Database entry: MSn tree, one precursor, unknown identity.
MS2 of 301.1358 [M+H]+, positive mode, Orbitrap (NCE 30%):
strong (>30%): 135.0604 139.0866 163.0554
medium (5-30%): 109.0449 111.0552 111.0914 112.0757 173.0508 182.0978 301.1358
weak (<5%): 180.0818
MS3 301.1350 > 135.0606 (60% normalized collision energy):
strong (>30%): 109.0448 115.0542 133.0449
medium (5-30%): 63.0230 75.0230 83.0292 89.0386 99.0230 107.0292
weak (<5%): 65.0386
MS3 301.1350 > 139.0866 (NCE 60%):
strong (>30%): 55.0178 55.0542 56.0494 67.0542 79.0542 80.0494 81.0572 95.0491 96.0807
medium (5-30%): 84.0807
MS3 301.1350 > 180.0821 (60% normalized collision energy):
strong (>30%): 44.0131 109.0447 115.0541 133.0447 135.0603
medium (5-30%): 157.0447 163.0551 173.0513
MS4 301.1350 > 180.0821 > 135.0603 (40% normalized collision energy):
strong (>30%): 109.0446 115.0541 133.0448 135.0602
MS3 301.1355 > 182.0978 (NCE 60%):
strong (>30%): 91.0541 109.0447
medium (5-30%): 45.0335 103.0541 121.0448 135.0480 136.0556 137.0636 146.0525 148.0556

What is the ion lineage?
C17H18FN2O2+ -(C8H10N2O2)-> C9H8F+
C17H18FN2O2+ -(C10H7FO)-> C7H11N2O+
C17H18FN2O2+ -(C7H7NO)-> C10H11FNO+ -(CH3NO)-> C9H8F+
Formula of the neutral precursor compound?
C17H17FN2O2
Q: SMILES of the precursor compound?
O=C(Nc1noc2c1CCCC2)C1CC1c1ccc(F)cc1
Name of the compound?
2-(4-fluorophenyl)-N-(4,5,6,7-tetrahydro-1,2-benzoxazol-3-yl)cyclopropane-1-carboxamide
